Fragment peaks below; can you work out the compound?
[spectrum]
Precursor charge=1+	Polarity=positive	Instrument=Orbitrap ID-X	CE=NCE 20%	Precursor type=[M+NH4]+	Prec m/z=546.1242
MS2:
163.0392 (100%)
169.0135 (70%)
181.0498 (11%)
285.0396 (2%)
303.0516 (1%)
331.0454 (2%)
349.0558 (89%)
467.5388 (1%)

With [M+NH4]+ as the ion type, we get M = 546.1242 - 18.0338 = 528.0904.
Got 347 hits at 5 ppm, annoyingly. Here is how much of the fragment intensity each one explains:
C25H20O13 0.0 ppm, 100%
C21H16F4N4O8 -0.1 ppm, 100%
C19H13FN10O8 +0.4 ppm, 100%
Tied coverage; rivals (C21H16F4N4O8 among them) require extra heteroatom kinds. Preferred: C25H20O13, 0.0 ppm, RDBE 16.
With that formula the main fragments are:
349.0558 C16H13O9+, loss of C9H11NO4
181.0498 C9H9O4+, loss of C16H15NO9
169.0135 C7H5O5+, loss of C18H19NO8
163.0392 C9H7O3+, loss of C16H17NO10; caffeoyl acylium
Predicted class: Organic acids and derivatives > Carboxylic acids and derivatives > Tetracarboxylic acids and derivatives
This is (2S,3R,4R)-3,4-bis[[(E)-3-(3,4-dihydroxyphenyl)prop-2-enoyl]oxy]-3,4-dihydro-2H-pyran-2,6-dicarboxylic acid (C25H20O13): c1(O)cc(C=CC(=O)OC2C=C(C(=O)O)OC(C(=O)O)C2OC(=O)C=Cc2ccc(O)c(O)c2)ccc1O
Some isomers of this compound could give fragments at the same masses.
